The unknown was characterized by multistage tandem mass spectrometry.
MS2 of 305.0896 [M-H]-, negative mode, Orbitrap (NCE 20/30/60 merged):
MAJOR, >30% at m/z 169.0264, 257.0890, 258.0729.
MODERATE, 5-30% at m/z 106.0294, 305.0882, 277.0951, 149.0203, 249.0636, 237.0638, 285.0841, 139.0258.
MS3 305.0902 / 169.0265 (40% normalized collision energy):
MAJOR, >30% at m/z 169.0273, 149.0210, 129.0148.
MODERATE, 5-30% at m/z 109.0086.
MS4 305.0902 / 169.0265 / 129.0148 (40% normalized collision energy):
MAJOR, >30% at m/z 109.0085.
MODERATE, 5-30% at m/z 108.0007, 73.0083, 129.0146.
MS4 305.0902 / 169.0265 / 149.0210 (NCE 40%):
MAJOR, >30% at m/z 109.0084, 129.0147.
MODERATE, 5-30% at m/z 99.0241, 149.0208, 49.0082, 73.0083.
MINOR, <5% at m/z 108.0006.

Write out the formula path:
C16H12F3N2O-, minus C7H8N2O gives C9H4F3-, minus F2H2 gives C9H2F-
C16H12F3N2O-, minus C7H8N2O gives C9H4F3-, minus FH gives C9H3F2-
- Which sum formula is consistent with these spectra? C16H13F3N2O
- Connectivity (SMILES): N#CC1(CC(=O)NCC#Cc2ccc(C(F)(F)F)cc2)CC1
